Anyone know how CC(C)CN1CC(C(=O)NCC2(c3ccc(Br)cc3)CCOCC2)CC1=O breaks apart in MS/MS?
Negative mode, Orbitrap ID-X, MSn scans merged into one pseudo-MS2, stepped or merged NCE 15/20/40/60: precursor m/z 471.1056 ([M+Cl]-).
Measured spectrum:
strong (>30%): 146.961 471.105 118.966 44.998
medium (5-30%): 90.971 78.918
